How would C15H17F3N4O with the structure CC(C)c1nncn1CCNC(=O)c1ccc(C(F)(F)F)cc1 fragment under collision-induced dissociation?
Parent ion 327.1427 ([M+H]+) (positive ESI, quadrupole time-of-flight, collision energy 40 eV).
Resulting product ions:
112.0878	23	C5H10N3+
145.0268	140	C7H4F3+
173.0218	999	C8H4F3O+
216.0637	521	C10H9F3NO+
